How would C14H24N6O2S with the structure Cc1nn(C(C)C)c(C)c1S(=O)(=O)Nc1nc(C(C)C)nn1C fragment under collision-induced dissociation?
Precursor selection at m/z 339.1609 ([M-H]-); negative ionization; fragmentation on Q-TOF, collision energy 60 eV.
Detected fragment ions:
**Intense (over 30%)** 94.0538 [C5H6N2-] / 95.0614 [C5H7N2-] / 110.0724 [C5H8N3-] / 121.0774 [C7H9N2-] / 137.0832 [C6H9N4-] / 138.0910 / 158.0156
**Moderate (5 to 30%)** 66.0094 / 95.0364 [C3H3N4-] / 110.0481 / 121.0521 [C5H5N4-] / 122.0593 / 124.0757 / 137.1088 [C8H13N2-] / 139.0990 [C6H11N4-] / 199.0294 / 241.0762 / 281.0835 [C10H13N6O2S-] / 323.1297 [C13H19N6O2S-]
**Faint (up to 5%)** 108.0571 [C5H6N3-]
